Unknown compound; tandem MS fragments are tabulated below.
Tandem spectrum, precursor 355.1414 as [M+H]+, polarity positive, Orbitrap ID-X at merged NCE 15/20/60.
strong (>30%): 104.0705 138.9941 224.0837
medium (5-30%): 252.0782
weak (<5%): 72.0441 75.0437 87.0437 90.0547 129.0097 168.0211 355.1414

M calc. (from [M+H]+): 355.1414 - 1.0073 = 354.1341 Da
Of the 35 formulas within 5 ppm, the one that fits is C17H23ClN2O4 (-1.4 ppm, RDBE 7).
Diagnostic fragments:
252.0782 C13H15ClNO2+, loss of C4H9NO2
224.0837 C12H15ClNO+, loss of C5H9NO3
138.9941 C7H4ClO+, loss of C10H20N2O3
104.0705 C4H10NO2+, loss of C13H14ClNO2
Product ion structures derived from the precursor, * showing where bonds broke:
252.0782 *C(=O)C(CC(C)C)NC(=O)c1ccc(Cl)cc1
224.0837 *C(CC(C)C)NC(=O)c1ccc(Cl)cc1
138.9941 *C(=O)c1ccc(Cl)cc1
104.0705 *NCCC(=O)OC
We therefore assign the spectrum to COC(=O)CCNC(=O)C(CC(C)C)NC(=O)c1ccc(Cl)cc1, a compound of formula C17H23ClN2O4.
Positional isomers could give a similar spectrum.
